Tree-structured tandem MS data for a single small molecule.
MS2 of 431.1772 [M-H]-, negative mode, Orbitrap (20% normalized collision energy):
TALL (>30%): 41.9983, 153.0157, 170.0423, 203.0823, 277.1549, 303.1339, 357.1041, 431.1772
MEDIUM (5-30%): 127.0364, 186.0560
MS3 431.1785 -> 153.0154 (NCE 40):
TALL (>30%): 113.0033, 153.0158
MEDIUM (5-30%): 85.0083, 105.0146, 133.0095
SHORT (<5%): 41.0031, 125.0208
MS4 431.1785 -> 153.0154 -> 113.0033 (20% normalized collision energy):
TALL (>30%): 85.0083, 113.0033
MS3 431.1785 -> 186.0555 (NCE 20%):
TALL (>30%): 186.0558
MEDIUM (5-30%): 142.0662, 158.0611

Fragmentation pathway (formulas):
C23H25F2N2O4- -(C15H22N2O3)-> C8H3F2O- -(F2H2)-> C8HO-
C23H25F2N2O4- -(C12H17F2NO2)-> C11H8NO2-
1. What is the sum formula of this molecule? C23H26F2N2O4
2. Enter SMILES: CC(NC(=O)Cc1cc(F)cc(F)c1)C(=O)NC(C(=O)OC(C)(C)C)c1ccccc1
3. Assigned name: dapt
